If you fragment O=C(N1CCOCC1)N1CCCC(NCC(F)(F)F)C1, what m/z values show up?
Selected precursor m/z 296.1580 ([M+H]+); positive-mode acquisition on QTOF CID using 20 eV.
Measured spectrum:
88.076 12 C4H10NO+
110.061 4 C6H8NO+
114.055 9 C5H8NO2+
181.095 30 C7H12F3N2+
197.129 37 C10H17N2O2+
209.090 100 C8H12F3N2O+
296.159 69 C12H21F3N3O2+
CCS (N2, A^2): 163.1
